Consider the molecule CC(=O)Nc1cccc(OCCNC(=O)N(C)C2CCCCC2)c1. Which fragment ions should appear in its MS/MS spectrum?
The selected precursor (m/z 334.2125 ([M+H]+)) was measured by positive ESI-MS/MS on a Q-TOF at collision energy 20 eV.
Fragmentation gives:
over 30% | 83.0856 [C6H11+], 114.1282 [C7H16N+], 140.1076 [C8H14NO+], 183.1497 [C10H19N2O+], 195.1133 [C10H15N2O2+], 252.1343 [C12H18N3O3+], 334.2129 [C18H28N3O3+]
5 to 30% | 101.0714 [C4H9N2O+], 221.0920 [C11H13N2O3+]
up to 5% | 152.0719 [C8H10NO2+], 177.1405 [C11H17N2+], 179.0812 [C9H11N2O2+], 210.1240 [C10H16N3O2+]
CCS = 175.5
